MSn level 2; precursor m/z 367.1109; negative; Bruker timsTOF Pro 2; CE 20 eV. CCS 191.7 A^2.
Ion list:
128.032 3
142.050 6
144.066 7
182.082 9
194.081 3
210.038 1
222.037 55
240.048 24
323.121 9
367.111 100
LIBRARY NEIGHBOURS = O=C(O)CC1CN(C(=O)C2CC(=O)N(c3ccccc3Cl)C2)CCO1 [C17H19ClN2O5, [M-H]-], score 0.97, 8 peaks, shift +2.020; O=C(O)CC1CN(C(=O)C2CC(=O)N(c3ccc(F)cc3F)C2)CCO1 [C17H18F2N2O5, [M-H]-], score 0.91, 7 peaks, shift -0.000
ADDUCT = [M-H]-
CANDIDATE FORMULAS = C17H18F2N2O5 (-0.5 ppm), C22H21ClO3 (+0.7 ppm), C20H17F5O (-4.8 ppm), C15H26ClO6P (+7.1 ppm); 120 CHNOPSFCl formulas within 10 ppm
FORMULA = C17H18F2N2O5
PRECURSOR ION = C17H17F2N2O5-
SMILES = O=C(O)CC1CN(C(=O)C2CC(=O)N(c3cc(F)cc(F)c3)C2)CCO1
